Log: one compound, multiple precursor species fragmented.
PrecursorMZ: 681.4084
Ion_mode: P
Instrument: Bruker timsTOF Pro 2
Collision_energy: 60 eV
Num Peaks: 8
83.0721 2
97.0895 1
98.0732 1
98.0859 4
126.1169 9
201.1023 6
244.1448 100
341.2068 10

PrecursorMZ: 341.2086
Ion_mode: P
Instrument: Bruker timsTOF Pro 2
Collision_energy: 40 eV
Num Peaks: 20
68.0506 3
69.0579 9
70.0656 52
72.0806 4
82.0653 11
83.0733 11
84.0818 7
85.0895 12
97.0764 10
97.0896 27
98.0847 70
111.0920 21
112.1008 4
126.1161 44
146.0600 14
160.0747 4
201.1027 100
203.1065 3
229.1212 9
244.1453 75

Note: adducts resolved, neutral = 340.2006 from 681.4084 as [2M+H]+; 340.2013 from 341.2086 as [M+H]+.
Formula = C18H24N6O
Fragments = from the [2M+H]+ precursor, 341.2068 C18H25N6O+, 244.1448 C14H18N3O+, 201.1023 C12H13N2O+, 126.1169 C7H14N2+
Smiles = Cc1nnc(CN2CCN(CCOc3ccc(C#N)cc3)CC2)n1C
Name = 4-(2-{4-[(4,5-dimethyl-4H-1,2,4-triazol-3-yl)methyl]piperazin-1-yl}ethoxy)benzonitrile
